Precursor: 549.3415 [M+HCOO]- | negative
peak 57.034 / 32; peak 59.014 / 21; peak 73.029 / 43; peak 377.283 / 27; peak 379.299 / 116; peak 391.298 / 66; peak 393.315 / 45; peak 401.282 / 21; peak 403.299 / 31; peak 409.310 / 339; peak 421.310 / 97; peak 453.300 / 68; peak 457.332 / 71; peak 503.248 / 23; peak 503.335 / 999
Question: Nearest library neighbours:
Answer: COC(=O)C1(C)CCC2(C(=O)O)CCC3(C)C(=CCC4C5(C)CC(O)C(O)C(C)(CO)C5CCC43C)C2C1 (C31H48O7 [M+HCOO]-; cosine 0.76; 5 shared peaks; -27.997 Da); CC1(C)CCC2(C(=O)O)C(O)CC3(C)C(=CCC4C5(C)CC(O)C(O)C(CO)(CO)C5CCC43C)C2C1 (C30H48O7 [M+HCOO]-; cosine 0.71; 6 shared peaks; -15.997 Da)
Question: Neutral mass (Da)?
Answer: 504.3451
Question: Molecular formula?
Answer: C30H48O6
Question: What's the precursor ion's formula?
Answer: C31H49O8-
Question: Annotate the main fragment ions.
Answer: 503.335 C30H47O6-; 457.332 C29H45O4-; 453.300 C29H41O4-; 421.310 C29H41O2-; 409.310 C28H41O2-; 393.315 C28H41O-; 391.298 C28H39O-; 379.299 C27H39O-
Question: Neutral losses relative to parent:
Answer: CH2O2 (formic acid from the adduct) to 503.335
Question: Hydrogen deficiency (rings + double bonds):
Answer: 7
Question: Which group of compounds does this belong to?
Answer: Lipids and lipid-like molecules > Prenol lipids > Triterpenoids
Question: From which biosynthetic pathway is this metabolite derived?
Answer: Terpenoids > Triterpenoids > Oleanane triterpenoids
Question: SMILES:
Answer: CC1(C)CCC2(C(=O)O)CCC3(C)C(=CCC4C5(C)CC(O)C(O)C(C)(CO)C5CCC43C)C2C1O
Question: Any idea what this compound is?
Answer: arjungenin
Question: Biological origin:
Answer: Vochysia divergens, Terminalia engleri, Terminalia chebula, among others
Question: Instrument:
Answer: Orbitrap ID-X
Question: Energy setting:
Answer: stepped or merged NCE 15/20/60
